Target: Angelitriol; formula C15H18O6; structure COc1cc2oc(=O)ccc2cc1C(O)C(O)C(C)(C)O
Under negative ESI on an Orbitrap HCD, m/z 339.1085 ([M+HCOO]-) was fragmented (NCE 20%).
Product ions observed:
44.998 999
189.019 68
203.035 92
261.076 127
